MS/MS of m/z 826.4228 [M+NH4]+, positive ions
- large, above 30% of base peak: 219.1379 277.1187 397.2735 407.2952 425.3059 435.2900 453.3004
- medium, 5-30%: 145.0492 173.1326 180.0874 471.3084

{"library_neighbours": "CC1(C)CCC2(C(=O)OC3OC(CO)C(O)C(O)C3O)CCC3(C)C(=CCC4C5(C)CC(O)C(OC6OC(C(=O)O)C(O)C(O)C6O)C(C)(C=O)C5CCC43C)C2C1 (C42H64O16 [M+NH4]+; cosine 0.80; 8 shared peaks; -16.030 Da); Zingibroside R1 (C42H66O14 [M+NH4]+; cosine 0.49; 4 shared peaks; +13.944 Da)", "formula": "C41H60O16", "class": "Steroids and steroid derivatives / Steroidal glycosides", "smiles": "C1CC2(C)C(=CCC3C4(C)CC(O)C(OC5OC(C(=O)O)C(O)C(O)C5O)C(C)(C=O)C4CCC32C)C2CC(=C)CCC12C(=O)OC1OC(CO)C(O)C(O)C1O", "instrument": "Orbitrap ID-X", "collision_energy": "NCE 20"}
